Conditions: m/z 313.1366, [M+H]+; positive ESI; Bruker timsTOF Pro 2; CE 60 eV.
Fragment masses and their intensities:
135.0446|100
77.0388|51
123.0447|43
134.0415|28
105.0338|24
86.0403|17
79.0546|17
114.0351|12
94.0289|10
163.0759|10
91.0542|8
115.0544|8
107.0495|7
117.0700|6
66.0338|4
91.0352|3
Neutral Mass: 312.1285
Precursor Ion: C15H19F2N2O3+
Fragments: 135.0446 C8H7O2+; 134.0415 C5H6F2NO+; 105.0338 C7H5O+; 86.0403 C4H5FN+; 77.0388 C6H5+
Diagnostic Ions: 107.0495 = hydroxybenzyl; 91.0542 = benzyl/tropylium; 77.0388 = phenyl
Formula: C15H18F2N2O3
Rdbe: 7
Groups: urea; benzene ring; pyrrolidine
Smiles: O=C(NCc1ccc2c(c1)OCCCO2)N1CCC(F)(F)C1
Name: N-[(3,4-dihydro-2H-1,5-benzodioxepin-7-yl)methyl]-3,3-difluoropyrrolidine-1-carboxamide
